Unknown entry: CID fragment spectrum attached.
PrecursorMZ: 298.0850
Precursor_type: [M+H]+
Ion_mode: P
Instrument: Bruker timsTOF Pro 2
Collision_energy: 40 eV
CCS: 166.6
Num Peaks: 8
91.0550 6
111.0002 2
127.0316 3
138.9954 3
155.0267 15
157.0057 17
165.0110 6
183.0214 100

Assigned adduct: [M+H]+. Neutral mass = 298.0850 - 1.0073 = 297.0777 Da.
10 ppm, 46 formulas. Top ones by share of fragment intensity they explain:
C10H17FNO6P -0.1 ppm, 28%
C14H16ClNO4 +3.2 ppm, 100%
C13H16NO5P +3.8 ppm, 100%
C11H18F2NO2PS +4.5 ppm, 96%
C12H12FN3O5 +5.5 ppm, 70%
Both C14H16ClNO4 and C13H16NO5P annotate the same product ions, yet the formula is C14H16ClNO4 (+3.2 ppm, RDBE 7).
Breaking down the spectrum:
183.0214 C9H8ClO2+, loss of C5H9NO2
165.0110 C9H6ClO+, loss of C5H11NO3
157.0057 C7H6ClO2+, loss of C7H11NO2
155.0267 C8H8ClO+, loss of C6H9NO3
91.0550 C7H7+, loss of C7H10ClNO4; benzyl/tropylium
In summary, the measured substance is O1CCOc2c(Cl)cc(CN3CCCC3C(=O)O)cc21, of composition C14H16ClNO4.
